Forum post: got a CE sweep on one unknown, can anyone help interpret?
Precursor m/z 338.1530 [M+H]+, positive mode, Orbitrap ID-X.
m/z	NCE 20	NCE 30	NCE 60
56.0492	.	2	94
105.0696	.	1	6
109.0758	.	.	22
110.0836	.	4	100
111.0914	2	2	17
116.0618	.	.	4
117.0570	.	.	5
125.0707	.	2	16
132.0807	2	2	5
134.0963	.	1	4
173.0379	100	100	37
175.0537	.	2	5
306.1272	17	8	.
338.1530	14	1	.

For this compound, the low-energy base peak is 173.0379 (C6H9N2O2S+) and the high-energy base peak is 110.0836 (C6H10N2+).
Fragments	306.1272 C15H20N3O2S+; 173.0379 C6H9N2O2S+; 111.0914 C6H11N2+; 110.0836 C6H10N2+; 109.0758 C6H9N2+; 56.0492 C3H6N+
Formula	C16H23N3O3S
Smiles	COC(CNS(=O)(=O)c1c(C)nn(C)c1C)c1ccccc1C
